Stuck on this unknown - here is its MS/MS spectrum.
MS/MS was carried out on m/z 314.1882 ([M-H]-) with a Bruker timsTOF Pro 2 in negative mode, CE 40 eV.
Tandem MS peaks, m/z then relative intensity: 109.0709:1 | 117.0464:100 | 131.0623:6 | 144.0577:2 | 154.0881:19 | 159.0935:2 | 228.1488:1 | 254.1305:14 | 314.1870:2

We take [M-H]-, so the intact neutral weighs 314.1882 + 1.0073 = 315.1955 Da.
A 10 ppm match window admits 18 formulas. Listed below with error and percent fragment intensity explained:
C11H25N9S +0.4 ppm, 74%
C18H25N3O2 +2.5 ppm, 98%
C11H22FN9O +7.4 ppm, 84%
C13H23F2N7 -9.0 ppm, 74%
m/z 154.0881 unexplained by C11H22FN9O; explained by C18H25N3O2 as C8H12NO2-.
Fragment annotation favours C18H25N3O2, with a +2.5 ppm error and RDBE of 8.
Annotated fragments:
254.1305 C15H16N3O-, loss of C3H8O
154.0881 C8H12NO2-, loss of C10H12N2
131.0623 C8H7N2-, loss of C10H17NO2
117.0464 C7H5N2-, loss of C11H19NO2
Bond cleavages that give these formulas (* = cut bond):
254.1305 *C(=O)C1CCCC(NCc2nc3ccccc3n2*)C1
154.0881 *CNC1CCCC(C(=O)O)C1
117.0464 *c1nc2ccccc2n1*
Our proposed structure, CCCn1c(CNC2CCCC(C(=O)O)C2)nc2ccccc21, matches the formula C18H25N3O2.
